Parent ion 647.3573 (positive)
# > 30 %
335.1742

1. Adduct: [2M+Na]+
2. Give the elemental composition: C19H24N2O2
3. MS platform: Bruker timsTOF Pro 2
4. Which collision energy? 40 eV
5. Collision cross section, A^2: 246.4
